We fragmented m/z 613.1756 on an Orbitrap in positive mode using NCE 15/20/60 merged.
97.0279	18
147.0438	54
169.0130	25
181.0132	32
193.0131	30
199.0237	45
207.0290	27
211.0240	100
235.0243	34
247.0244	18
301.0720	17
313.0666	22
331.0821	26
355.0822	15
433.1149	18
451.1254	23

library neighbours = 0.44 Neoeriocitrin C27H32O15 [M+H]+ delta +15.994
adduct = [M+H]+
neutral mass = 612.1690
formula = C27H32O16
fragments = 235.0243 C11H7O6+, 211.0240 C9H7O6+, 199.0237 C8H7O6+
class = Organic oxygen compounds > Organooxygen compounds > Carbohydrates and carbohydrate conjugates
np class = Shikimates and Phenylpropanoids / Flavonoids / Chalcones
smiles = O=C1C(=C(O)C=Cc2ccc(O)cc2)C(O)=C(C2OC(CO)C(O)C(O)C2O)C(=O)C1(O)C1OC(CO)C(O)C(O)C1O
name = Hydroxysafflor Yellow A
reported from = Carthamus tinctorius
